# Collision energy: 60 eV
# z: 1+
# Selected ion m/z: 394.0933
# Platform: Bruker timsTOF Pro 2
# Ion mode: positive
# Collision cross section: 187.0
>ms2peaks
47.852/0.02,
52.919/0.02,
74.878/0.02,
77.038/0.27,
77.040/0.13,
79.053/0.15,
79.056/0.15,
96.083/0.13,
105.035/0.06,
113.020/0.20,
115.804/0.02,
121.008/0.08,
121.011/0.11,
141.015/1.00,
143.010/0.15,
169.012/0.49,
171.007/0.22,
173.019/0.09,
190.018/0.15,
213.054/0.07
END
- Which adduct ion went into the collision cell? [M+H]+
- What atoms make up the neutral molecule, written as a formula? C16H18F3NO5S
- Proposed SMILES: O=C(O)c1ccc(S(=O)(=O)N2CCC3(CCOCC3)C2)cc1C(F)(F)F
